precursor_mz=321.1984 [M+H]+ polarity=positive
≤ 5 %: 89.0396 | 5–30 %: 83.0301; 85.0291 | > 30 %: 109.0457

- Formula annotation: C18H25FN2O2
- Can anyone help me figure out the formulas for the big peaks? 109.0457 C7H6F+, 85.0291 C4H5O2+
- Which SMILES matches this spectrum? CCOC1CC1C(=O)NC1CCN(Cc2ccc(F)cc2)CC1
- MS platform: Bruker timsTOF Pro 2
- Energy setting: 60 eV
- Collision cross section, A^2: 179.8
